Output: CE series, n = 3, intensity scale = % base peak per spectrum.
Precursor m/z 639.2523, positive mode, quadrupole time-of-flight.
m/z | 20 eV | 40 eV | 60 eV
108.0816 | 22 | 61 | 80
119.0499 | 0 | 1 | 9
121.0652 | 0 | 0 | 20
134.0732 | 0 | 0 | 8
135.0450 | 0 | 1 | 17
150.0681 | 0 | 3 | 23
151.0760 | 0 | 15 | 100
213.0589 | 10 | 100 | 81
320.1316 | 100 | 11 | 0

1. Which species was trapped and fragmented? [2M+H]+
2. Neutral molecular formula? C17H21NO3S
3. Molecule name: N-[1-(4-methanesulfonyl-3-methoxyphenyl)ethyl]-3-methylaniline
4. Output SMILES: c1(OC)cc(C(C)Nc2cccc(C)c2)ccc1S(C)(=O)=O
